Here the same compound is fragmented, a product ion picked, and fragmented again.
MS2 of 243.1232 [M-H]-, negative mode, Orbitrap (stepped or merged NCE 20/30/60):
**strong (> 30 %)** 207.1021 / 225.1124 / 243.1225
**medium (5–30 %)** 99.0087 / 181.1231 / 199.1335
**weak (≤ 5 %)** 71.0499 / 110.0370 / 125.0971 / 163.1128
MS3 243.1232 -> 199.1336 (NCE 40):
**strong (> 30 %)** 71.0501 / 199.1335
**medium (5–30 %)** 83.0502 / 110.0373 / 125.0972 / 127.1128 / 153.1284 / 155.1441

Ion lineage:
C12H19O5- -(CO2)-> C11H19O3-
MolecularFormula:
C12H20O5
Structure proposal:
C(CCCCC(=O)CCC(=O)O)CCC(=O)O
Molecule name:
4-Oxododecanedioic acid
